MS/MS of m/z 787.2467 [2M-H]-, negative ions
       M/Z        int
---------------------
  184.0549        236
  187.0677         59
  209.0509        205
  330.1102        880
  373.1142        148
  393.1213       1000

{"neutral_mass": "394.1275", "formula": "C18H20F2N4O2S", "fragments": "187.0677 C11H8FN2-; 184.0549 C7H10N3OS-", "name": "3-[1-(2,6-difluorophenyl)cyclobutyl]-1-[5-(oxan-4-yl)-1,3,4-thiadiazol-2-yl]urea", "smiles": "O=C(Nc1nnc(C2CCOCC2)s1)NC1(c2c(F)cccc2F)CCC1", "instrument": "Bruker timsTOF Pro 2", "collision_energy": "stepped 20/40/60 eV", "ccs": "287.2"}
